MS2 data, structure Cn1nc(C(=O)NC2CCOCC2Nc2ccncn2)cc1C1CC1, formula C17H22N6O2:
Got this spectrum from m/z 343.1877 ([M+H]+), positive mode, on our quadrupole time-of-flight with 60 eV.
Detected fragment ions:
Mass	Abund
149.072	1000
96.056	114
108.057	107
80.050	71
83.049	65
148.088	55
122.072	43
81.045	41
81.058	39
160.087	39
132.057	34
95.061	31
CCS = 191.6
